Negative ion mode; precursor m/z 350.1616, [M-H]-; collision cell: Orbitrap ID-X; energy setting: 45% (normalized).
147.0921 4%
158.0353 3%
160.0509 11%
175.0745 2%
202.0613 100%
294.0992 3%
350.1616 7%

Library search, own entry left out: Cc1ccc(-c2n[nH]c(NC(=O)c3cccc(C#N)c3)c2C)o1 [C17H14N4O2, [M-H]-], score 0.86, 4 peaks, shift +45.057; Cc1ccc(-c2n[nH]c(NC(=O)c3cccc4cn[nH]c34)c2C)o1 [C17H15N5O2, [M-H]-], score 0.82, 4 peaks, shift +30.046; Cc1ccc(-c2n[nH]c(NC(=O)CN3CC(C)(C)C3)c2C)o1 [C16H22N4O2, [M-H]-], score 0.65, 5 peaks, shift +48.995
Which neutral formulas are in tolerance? C19H21N5O2 (-1.8 ppm), C16H27F2NO3S (+2.6 ppm), C12H26F4N3O2P (-2.8 ppm), C13H26ClN5O4 (+4.4 ppm); 20 CHNOPSFCl formulas within 5 ppm
Suggest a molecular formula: C19H21N5O2
What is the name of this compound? 6-[(cyclopropylmethyl)amino]-N-[4-methyl-3-(5-methylfuran-2-yl)-1H-pyrazol-5-yl]pyridine-3-carboxamide
Translate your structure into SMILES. Cc1ccc(-c2[nH]nc(NC(=O)c3ccc(NCC4CC4)nc3)c2C)o1
